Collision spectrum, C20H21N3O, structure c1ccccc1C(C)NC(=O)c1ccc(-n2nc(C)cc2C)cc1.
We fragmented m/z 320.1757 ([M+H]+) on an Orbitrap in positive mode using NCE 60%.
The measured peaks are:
216.1134 (432) <C12H14N3O+>
199.0866 (117) <C12H11N2O+>
176.0819 (63)
173.1074 (631) <C11H13N2+>
172.0995 (224) <C11H12N2+>
133.0757 (74)
132.0806 (216) <C9H10N+>
117.0570 (285) <C8H7N+>
105.0696 (999) <C8H9+>
103.0539 (64) <C8H7+>
91.0539 (549) <C7H7+>
79.0540 (88) <C6H7+>
